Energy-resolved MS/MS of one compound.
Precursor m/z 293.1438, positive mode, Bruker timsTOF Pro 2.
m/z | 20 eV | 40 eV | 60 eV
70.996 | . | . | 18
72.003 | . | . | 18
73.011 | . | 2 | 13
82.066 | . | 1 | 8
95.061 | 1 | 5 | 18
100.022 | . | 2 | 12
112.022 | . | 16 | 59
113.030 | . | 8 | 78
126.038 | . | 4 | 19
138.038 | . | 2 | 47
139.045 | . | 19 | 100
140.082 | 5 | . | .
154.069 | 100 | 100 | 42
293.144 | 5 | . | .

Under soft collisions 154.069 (C8H12NS+) leads; under hard collisions 139.045 (C7H9NS+) leads.
Q: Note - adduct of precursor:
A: [M+H]+
Q: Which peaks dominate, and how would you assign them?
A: 154.069 C8H12NS+; 139.045 C7H9NS+; 138.038 C7H8NS+; 126.038 C6H8NS+; 100.022 C4H6NS+; 95.061 C5H7N2+
Q: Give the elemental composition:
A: C14H20N4OS
Q: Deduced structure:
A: CCC(C)(NC(=O)C(C)n1cccn1)c1nc(C)cs1
